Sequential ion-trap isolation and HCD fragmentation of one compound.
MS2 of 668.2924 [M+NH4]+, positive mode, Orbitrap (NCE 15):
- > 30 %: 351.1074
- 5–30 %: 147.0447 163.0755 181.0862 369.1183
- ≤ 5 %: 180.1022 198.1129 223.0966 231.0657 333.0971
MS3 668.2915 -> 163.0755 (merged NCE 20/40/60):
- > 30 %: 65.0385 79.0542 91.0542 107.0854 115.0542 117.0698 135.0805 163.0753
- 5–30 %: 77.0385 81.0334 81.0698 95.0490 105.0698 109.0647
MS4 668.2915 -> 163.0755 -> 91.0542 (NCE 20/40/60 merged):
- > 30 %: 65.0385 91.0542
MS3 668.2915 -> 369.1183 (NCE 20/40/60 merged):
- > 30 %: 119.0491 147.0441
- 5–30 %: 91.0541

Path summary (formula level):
C32H46NO14+ -(C22H35NO12)-> C10H11O2+ -(C3H4O2)-> C7H7+
C32H46NO14+ -(C15H25NO5)-> C17H21O9+
FORMULA: C32H42O14
SMILES: CC(=O)OCC1(O)CCC2C(COC3OC(CO)C(O)C(O)C3OC(=O)C=Cc3ccc(O)cc3)=COC(OC(=O)CC(C)C)C21
